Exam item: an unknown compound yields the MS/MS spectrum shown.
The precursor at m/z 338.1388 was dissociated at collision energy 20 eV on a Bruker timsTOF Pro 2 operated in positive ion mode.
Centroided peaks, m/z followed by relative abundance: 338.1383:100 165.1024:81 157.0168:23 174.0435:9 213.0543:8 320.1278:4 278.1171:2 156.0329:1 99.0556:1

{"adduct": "[M+H]+", "fragments": "320.1278 C15H19ClN5O+, 174.0435 C6H9ClN3O+, 165.1024 C9H13N2O+, 157.0168 C6H6ClN2O+", "formula": "C15H20ClN5O2", "rdbe": "8", "smiles": "Cc1nnc(CC2CCC(NC(=O)c3nn(C)c(C)c3Cl)C2)o1"}
